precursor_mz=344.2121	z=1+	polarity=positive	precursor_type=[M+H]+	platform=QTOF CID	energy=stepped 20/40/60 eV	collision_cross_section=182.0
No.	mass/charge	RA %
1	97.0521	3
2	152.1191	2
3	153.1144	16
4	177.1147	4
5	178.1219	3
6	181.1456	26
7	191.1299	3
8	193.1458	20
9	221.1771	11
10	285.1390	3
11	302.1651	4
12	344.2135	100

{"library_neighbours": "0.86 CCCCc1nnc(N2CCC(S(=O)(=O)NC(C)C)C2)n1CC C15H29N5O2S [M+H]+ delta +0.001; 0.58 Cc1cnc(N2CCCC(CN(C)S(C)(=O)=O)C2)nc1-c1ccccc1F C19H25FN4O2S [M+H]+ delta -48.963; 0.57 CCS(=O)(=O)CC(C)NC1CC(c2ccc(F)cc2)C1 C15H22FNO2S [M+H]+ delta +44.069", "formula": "C15H29N5O2S", "precursor_ion": "C15H30N5O2S+", "fragments": "302.1651 C12H24N5O2S+, 221.1771 C12H21N4+, 193.1458 C10H17N4+, 181.1456 C9H17N4+, 153.1144 C7H13N4+", "neutral_losses": "C3H6 (propene) to 302.1651", "smiles": "O=S(=O)(NC(C)C)C1CCN(c2nnc(C(C)(C)C)n2CC)C1"}
